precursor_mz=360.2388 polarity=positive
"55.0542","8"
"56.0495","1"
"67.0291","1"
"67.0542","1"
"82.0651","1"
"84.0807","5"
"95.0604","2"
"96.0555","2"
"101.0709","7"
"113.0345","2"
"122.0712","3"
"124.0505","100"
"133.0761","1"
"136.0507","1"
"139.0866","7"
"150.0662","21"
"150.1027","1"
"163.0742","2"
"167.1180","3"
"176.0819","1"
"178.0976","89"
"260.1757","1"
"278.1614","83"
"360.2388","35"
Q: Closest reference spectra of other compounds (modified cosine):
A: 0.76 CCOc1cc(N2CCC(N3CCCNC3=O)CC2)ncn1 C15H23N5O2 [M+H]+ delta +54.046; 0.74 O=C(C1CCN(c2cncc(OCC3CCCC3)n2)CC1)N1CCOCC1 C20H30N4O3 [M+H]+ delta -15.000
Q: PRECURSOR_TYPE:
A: [M+H]+
Q: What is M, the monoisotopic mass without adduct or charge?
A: 359.2321
Q: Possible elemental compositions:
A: C16H33ClF3N3 (0.0 ppm), C19H29N5O2 (-1.7 ppm), C10H31FN9O2P (-2.0 ppm), C11H31ClFN9O (-2.5 ppm), C16H30FN5O3 (-4.9 ppm); 10 CHNOPSFCl formulas within 5 ppm
Q: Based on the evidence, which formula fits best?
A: C19H29N5O2
Q: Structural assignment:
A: O=C1NCCCN1C1CCN(c2cncc(OC3CCCCC3)n2)CC1
Q: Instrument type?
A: Orbitrap ID-X
Q: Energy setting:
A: merged NCE 20/30/60
